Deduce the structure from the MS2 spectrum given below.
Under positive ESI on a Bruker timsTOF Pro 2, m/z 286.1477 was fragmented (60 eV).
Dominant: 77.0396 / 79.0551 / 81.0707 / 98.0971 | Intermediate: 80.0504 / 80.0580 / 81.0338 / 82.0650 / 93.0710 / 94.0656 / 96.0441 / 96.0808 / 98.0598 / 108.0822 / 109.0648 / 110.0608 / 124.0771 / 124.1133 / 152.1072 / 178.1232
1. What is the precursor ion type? [M+H]+
2. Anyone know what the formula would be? C14H23NO3S
3. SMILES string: CS(=O)(=O)CC1CCN(C(=O)C2CC2C2CC2)CC1
4. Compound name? 1-[(1R,2S)-[1,1'-bi(cyclopropane)]-2-carbonyl]-4-(methanesulfonylmethyl)piperidine
